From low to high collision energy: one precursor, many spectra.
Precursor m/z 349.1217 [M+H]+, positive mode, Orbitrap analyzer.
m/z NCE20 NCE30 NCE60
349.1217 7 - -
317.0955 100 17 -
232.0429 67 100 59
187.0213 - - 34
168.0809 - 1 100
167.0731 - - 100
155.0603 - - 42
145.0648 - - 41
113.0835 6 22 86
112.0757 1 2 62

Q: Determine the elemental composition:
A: C17H20N2O4S
Q: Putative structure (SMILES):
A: COCCCNC(=O)C(C)N1c2cccc3cccc(c23)S1(=O)=O
